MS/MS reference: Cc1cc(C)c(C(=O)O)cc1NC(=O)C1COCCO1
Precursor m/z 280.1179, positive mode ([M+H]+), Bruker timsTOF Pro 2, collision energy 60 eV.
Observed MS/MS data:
| m/z | rel. int. | ion |
|---|---|---|
| 77.039 | 79 | C6H5+ |
| 87.044 | 36 | C4H7O2+ |
| 91.054 | 100 | C7H7+ |
| 103.055 | 41 | C8H7+ |
| 106.066 | 40 | C7H8N+ |
| 107.073 | 64 | C7H9N+ |
| 118.065 | 41 | C8H8N+ |
| 130.066 | 40 | C9H8N+ |
